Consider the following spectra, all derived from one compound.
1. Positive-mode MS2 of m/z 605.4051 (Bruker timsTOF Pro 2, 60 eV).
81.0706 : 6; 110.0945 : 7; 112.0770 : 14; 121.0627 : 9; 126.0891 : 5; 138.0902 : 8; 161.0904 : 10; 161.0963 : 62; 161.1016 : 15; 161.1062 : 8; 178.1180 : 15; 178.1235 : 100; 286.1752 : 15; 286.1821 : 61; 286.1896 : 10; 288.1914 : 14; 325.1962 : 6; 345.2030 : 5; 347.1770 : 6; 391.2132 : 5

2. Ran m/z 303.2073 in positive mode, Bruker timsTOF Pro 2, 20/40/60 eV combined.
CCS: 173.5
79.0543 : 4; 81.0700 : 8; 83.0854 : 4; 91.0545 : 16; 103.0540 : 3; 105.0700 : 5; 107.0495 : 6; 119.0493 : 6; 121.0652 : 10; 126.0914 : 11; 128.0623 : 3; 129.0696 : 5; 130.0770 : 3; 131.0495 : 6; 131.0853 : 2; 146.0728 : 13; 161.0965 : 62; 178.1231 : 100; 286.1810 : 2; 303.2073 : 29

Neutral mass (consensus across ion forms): 302.1989 from 605.4051 as [2M+H]+; 302.2000 from 303.2073 as [M+H]+
Q: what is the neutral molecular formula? C18H26N2O2
Fragment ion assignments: from the [M+H]+ precursor, 178.1231 C11H16NO+; 161.0965 C11H13O+; 146.0728 C10H10O+; 126.0914 C7H12NO+; 91.0545 C7H7+
What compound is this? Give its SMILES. O(C)c1ccccc1C1CCCN1C(=O)C1CCCC(N)C1
